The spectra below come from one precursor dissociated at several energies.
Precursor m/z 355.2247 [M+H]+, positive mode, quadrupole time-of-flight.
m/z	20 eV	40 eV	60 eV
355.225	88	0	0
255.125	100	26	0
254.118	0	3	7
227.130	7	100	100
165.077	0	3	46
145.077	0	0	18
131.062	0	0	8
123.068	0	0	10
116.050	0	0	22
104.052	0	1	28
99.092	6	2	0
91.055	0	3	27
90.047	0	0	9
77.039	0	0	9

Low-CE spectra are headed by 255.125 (C14H15N4O+); high-CE spectra are headed by 227.130 (C13H15N4+).
1. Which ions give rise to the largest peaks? 255.125 C14H15N4O+; 227.130 C13H15N4+; 165.077 C7H9N4O+; 145.077 C9H9N2+; 116.050 C8H6N+; 104.052 C7H6N+; 91.055 C7H7+
2. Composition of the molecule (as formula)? C19H26N6O
3. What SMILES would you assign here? CN1CCN(Cc2ccc(C(=O)Nc3nnc(C4CC4)n3C)cc2)CC1
